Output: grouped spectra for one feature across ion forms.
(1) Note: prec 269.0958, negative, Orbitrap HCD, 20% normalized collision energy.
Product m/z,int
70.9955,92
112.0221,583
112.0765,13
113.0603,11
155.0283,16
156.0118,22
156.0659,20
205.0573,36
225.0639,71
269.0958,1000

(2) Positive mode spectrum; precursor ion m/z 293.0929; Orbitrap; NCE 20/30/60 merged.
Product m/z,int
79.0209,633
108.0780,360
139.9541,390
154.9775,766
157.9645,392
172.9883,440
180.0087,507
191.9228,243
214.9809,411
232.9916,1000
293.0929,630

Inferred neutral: 270.1031 from 269.0958 as [M-H]-, 270.1037 from 293.0929 as [M+Na]+
formula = C12H18N2O3S
fragments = from the [M+Na]+ precursor, 108.0780 C5H11NNa+
smiles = Cc1nc(C)c(C(=O)NC(C)(C(=O)O)C(C)C)s1
